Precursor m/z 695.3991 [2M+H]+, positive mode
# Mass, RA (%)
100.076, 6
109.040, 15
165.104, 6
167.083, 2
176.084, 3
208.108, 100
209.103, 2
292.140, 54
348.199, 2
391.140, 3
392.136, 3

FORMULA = C17H25N5O3
SMILES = COC1CC(c2nc(C)no2)N(C(=O)c2cc(C)n(C(C)(C)C)n2)C1
INSTRUMENT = Bruker timsTOF Pro 2
COLLISION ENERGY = 60 eV
CCS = 256.3
